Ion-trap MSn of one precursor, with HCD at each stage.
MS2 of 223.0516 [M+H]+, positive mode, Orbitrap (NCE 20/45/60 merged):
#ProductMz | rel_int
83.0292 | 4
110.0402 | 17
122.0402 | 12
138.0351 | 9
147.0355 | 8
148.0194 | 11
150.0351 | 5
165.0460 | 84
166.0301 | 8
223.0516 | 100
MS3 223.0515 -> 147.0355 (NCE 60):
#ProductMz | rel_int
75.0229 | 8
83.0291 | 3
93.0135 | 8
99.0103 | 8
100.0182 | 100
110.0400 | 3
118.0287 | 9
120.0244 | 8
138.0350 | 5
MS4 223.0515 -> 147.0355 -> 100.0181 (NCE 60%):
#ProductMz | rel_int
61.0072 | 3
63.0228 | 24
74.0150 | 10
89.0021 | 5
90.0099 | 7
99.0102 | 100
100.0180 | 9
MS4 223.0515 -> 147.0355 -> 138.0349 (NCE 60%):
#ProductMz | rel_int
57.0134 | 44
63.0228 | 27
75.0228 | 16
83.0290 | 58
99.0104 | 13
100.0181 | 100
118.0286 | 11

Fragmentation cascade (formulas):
C10H8FN2O3+ -(C2H4O3)-> C8H4FN2+ -(CH2FN)-> C7H2N+
Q: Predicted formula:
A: C10H7FN2O3
Q: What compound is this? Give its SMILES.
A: O=C(O)Cn1cnc2ccc(F)cc2c1=O
